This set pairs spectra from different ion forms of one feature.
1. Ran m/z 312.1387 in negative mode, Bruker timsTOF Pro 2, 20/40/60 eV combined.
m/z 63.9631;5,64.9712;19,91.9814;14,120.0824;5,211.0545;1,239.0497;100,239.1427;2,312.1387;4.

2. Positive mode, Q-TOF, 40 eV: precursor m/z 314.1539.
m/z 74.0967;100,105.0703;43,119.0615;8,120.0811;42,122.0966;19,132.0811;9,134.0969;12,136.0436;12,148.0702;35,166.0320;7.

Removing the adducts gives 313.1460 from 312.1387 as [M-H]-, 313.1466 from 314.1539 as [M+H]+.
FORMULA	C14H23N3O3S
FRAGMENTS	from the [M-H]- precursor, 239.0497 C10H11N2O3S-; 120.0824 C8H10N-; 91.9814 CH2NO2S-; 64.9712 HO2S-; 63.9631 O2S-
SMILES	CCc1cccc(NC(=O)CNS(=O)(=O)N(CC)CC)c1
